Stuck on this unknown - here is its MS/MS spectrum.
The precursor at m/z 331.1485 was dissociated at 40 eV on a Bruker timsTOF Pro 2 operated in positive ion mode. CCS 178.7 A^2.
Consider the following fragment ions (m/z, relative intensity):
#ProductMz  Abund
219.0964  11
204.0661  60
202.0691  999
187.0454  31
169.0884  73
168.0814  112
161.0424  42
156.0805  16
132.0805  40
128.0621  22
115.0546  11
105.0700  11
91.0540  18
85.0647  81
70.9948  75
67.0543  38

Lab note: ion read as [M+H]+, so M = 331.1485 - 1.0073 = 330.1412 Da.
Formula: C18H22N2O2S, +3.1 ppm, RDBE 9 (one of 58 candidates at 10 ppm).
Interpreting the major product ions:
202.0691 C12H12NS+, loss of C6H11NO2
187.0454 C11H9NS+, loss of C7H14NO2
85.0647 C5H9O+, loss of C13H14N2OS
67.0543 C5H7+, loss of C13H16N2O2S
Fragment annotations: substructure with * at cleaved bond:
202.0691 *Cc1csc(CCc2ccccc2)n1
187.0454 *c1csc(CCc2ccccc2)n1
85.0647 *C1CCOCC1
Best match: c1ccccc1CCc1nc(CNC(=O)C2CCOCC2)cs1 [C18H22N2O2S]
